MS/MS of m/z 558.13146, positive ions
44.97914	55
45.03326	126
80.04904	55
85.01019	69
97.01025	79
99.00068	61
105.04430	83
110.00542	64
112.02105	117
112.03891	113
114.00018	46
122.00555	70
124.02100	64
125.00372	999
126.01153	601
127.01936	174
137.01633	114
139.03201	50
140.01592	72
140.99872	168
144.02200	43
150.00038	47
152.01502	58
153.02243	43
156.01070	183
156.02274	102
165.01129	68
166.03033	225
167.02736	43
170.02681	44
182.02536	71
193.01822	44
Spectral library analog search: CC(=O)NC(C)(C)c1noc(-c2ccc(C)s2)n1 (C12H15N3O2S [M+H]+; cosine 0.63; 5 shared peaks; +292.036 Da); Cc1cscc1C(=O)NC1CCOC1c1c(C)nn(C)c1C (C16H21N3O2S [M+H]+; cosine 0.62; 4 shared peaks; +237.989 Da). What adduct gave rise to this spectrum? [M+H]+. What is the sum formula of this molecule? C21H27N5O9S2. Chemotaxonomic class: Lactams / Beta lactams. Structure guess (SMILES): COCC1=C(C(=O)OC(C)OC(=O)OC(C)C)N2C(=O)C(NC(=O)C(=NOC)c3csc(N)n3)C2SC1. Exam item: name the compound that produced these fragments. cefpodoxime proxetil. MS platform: Orbitrap ID-X. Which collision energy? NCE 60.
